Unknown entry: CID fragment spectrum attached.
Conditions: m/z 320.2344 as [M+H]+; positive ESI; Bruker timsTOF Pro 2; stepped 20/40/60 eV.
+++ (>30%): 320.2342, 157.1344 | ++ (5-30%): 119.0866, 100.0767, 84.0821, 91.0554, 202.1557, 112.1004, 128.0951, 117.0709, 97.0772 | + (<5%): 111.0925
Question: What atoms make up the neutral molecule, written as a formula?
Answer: C18H29N3O2
Question: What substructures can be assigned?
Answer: amide, alcohol, tertiary amine, benzene ring, piperazine
Question: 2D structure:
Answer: Cc1ccccc1C(C)NC(=O)C(C)N1CCN(CCO)CC1
